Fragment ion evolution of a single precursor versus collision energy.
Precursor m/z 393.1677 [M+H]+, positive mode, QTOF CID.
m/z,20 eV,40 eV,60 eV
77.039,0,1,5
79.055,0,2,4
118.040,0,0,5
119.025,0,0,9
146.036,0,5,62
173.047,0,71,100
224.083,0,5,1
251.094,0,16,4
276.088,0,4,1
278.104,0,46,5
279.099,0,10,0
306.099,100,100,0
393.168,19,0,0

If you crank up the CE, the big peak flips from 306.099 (C16H12N5O2+) to 173.047 (C8H5N4O+).
{"fragments": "306.099 C16H12N5O2+; 279.099 C14H11N6O+; 278.104 C15H12N5O+; 173.047 C8H5N4O+", "formula": "C20H20N6O3", "smiles": "Cc1ccc(NC(=O)c2ccc(-n3cncn3)nc2)cc1C(=O)N1CCOCC1"}
